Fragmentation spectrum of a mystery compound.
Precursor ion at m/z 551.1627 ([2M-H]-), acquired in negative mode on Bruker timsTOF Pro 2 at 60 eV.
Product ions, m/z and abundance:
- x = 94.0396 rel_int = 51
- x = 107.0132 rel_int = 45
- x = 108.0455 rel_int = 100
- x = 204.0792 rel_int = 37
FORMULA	C12H12N4O4
SMILES	O=C(O)Cn1cc(NC(=O)c2cc(C3CC3)on2)cn1
